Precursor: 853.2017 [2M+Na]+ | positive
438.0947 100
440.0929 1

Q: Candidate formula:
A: C20H13F4N5O
Q: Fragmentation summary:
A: 438.0947 C20H13F4N5NaO+
Q: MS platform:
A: Bruker timsTOF Pro 2
Q: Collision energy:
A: 20/40/60 eV combined
Q: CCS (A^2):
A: 278.6
